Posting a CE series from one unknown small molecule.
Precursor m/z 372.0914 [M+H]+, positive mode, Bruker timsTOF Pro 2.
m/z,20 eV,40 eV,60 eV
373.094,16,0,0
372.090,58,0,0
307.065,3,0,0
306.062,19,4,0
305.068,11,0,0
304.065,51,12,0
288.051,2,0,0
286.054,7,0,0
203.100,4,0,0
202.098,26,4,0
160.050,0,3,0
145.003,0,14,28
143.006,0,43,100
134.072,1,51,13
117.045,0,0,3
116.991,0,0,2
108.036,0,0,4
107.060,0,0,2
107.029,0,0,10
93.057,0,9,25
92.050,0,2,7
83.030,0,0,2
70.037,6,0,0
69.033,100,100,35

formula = C19H15ClFN3O2
smiles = O=C(Cc1c(F)cccc1Cl)Nc1cccc(-c2noc(C3CC3)n2)c1
